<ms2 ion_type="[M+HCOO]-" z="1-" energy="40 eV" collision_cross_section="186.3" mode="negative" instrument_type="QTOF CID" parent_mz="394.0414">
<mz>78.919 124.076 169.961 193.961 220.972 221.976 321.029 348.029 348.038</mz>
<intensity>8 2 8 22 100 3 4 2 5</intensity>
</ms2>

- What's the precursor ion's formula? C16H17BrN3O4-
- Candidate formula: C15H16BrN3O2
- Rings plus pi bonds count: 9
- Please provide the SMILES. O=C(NCC1CCOC1)c1cnn(-c2ccc(Br)cc2)c1
